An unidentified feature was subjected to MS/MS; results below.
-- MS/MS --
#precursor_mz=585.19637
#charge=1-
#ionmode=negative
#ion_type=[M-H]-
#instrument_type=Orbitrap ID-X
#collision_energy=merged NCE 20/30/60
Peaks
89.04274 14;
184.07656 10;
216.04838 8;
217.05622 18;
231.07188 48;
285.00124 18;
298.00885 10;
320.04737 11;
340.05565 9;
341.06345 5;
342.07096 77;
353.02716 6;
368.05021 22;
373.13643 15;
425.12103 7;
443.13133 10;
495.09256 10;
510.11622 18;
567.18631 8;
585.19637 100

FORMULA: C34H35ClN2O3S
SMILES: CC(C)(C)Sc1c(CC(C)(C)C(=O)O)n(Cc2ccc(Cl)cc2)c2ccc(OCc3ccc4ccccc4n3)cc12
NAME: Quiflapon
